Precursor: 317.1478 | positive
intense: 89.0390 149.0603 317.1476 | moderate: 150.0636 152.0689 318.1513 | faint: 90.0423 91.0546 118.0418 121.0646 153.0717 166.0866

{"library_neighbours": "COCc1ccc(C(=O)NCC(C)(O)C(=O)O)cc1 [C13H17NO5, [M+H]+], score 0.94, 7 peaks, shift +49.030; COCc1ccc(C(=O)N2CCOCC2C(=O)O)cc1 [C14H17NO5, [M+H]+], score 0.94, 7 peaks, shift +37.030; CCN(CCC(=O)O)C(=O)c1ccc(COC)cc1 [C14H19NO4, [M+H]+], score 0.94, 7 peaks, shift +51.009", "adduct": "[M+H]+", "neutral_mass": "316.1399", "formula": "C15H19F3N2O2", "fragments": "152.0689 C6H9F3N+; 149.0603 C9H9O2+; 121.0646 C8H9O+; 89.0390 C7H5+", "smiles": "COCc1ccc(C(=O)N2CC(N)CCC2C(F)(F)F)cc1", "instrument": "Bruker timsTOF Pro 2", "collision_energy": "20/40/60 eV combined", "ccs": "172.9"}
